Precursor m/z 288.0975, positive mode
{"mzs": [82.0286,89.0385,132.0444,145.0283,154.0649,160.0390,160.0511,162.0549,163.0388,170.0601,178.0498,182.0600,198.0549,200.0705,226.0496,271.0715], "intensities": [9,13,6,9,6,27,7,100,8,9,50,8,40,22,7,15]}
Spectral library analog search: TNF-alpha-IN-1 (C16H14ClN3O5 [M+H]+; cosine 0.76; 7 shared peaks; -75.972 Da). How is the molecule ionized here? [M+H]+. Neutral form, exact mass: 287.0906. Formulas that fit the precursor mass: C14H13N3O4 (-1.3 ppm), C10H17F3NO3P (+1.4 ppm), C8H14N7O3P (+2.3 ppm), C14H19ClFNS (-3.0 ppm); 15 CHNOPSFCl formulas within 5 ppm. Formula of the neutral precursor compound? C14H13N3O4. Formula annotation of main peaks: 271.0715 C14H11N2O4+, 200.0705 C12H10NO2+, 198.0549 C12H8NO2+, 170.0601 C11H8NO+, 162.0549 C9H8NO2+, 160.0390 C9H6NO2+, 145.0283 C9H5O2+, 89.0385 C7H5+. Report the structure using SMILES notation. NCc1cccc2c1C(=O)N(C1CCC(=O)NC1=O)C2=O. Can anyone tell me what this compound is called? 4-(aminomethyl)-2-(2,6-dioxopiperidin-3-yl)isoindoline-1,3-dione. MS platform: Orbitrap ID-X. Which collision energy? 60% (normalized).
